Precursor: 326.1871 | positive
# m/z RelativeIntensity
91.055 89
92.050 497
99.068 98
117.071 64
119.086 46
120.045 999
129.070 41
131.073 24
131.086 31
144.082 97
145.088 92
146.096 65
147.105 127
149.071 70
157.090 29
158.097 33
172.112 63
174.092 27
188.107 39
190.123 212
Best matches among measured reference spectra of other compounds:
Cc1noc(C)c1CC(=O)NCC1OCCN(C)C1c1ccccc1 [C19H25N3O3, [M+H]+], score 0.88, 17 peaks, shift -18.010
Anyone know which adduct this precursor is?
[M+H]+
Possible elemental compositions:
C11H25ClFN7O (+1.6 ppm), C19H23N3O2 (+2.4 ppm), C11H28ClN7S (-5.3 ppm); 28 CHNOPSFCl formulas within 10 ppm
Formula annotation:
C19H23N3O2
What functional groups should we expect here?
amide; tertiary amine; benzene ring; pyridine; morpholine
Which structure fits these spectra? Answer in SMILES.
Cc1ncccc1C(=O)NCC1OCCN(C)C1c1ccccc1
Instrument:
Bruker timsTOF Pro 2
Which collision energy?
40 eV
CCS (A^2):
181.6
